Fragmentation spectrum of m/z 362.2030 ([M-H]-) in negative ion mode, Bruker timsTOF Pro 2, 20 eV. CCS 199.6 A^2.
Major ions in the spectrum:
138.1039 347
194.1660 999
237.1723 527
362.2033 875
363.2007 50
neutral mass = 363.2093
formula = C18H29N5OS
fragments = 237.1723 C12H21N4O-, 194.1660 C11H20N3-, 138.1039 C7H12N3-
smiles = CC(CNC(=O)Nc1cc(C(C)(C)C)nn1C(C)(C)C)c1nccs1
